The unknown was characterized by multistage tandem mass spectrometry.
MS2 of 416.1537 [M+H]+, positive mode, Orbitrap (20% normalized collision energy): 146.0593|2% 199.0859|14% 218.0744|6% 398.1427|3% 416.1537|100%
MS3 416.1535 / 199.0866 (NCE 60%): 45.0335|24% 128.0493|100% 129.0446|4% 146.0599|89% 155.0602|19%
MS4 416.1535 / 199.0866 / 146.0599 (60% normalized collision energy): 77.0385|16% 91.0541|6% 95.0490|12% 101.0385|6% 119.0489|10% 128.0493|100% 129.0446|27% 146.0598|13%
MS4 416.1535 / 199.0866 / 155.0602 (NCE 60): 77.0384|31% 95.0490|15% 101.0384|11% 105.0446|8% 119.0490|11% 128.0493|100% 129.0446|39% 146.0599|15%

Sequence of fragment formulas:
C23H22N5OS+, minus C11H11N3S gives C12H11N2O+, minus C3H3N gives C9H8NO+
C23H22N5OS+, minus C11H11N3S gives C12H11N2O+, minus C2H4O gives C10H7N2+
What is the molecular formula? C23H21N5OS. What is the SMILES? N1(C(=O)c2ccc3ccccc3n2)CCN(c2ccc(-c3nc(C)cs3)cn2)CC1. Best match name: 2-{4-[5-(4-METHYL-1,3-THIAZOL-2-YL)PYRIDIN-2-YL]PIPERAZINE-1-CARBONYL}QUINOLINE.
